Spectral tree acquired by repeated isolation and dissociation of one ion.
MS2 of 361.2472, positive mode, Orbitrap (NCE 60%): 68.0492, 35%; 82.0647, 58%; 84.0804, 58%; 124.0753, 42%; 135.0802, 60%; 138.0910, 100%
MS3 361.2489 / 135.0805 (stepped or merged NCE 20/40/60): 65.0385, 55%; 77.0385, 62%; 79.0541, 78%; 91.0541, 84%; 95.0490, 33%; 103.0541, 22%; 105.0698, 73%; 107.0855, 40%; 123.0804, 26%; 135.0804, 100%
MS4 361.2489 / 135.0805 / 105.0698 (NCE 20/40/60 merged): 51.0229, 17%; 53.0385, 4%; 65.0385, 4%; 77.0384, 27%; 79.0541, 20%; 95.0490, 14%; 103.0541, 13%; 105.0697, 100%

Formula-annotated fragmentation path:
C21H33N2O3+, minus C12H22N2O2 gives C9H11O+, minus CH2O gives C8H9+
{"adduct": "[M+H]+", "formula": "C21H32N2O3", "smiles": "Cc1cc(C)cc(OCC(=O)N2CCCCC2CCN2CCOCC2)c1"}
